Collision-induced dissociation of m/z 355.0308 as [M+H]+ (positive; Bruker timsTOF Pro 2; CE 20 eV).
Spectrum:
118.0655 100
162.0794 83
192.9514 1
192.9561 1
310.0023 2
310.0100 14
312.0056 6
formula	C15H12ClFN2O3S
smiles	NC(=O)C1Cc2ccccc2N1S(=O)(=O)c1ccc(F)cc1Cl
